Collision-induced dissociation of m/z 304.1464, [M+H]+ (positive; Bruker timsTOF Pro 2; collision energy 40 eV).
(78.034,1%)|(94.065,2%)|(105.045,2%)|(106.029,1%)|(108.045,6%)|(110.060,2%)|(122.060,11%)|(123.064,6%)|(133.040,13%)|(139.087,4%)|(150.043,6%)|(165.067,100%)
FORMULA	C16H18FN3O2
FRAGMENTS	165.067 C8H9N2O2+, 150.043 C7H6N2O2+, 133.040 C7H5N2O+, 122.060 C7H8NO+, 108.045 C6H6NO+
SMILES	COc1ccc(CNC(=O)NCCc2ccccc2F)cn1
